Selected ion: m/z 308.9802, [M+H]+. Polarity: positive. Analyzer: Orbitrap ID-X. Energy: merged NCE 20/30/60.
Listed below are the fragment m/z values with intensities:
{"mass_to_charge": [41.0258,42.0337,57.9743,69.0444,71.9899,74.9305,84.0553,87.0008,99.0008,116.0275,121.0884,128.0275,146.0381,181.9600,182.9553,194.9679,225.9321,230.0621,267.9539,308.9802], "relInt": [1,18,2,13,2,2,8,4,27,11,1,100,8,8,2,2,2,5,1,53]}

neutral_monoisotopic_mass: 307.9731
Fragment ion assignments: 128.0275 C4H6N3S+; 116.0275 C3H6N3S+; 99.0008 C3H3N2S+; 84.0553 C3H6N3+; 42.0337 C2H4N+
What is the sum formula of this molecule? C11H9BrN4S
How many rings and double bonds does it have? 9
List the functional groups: thioether; benzene ring; aryl bromide
Output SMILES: Cc1nnc2n1N=C(c1ccc(Br)cc1)CS2
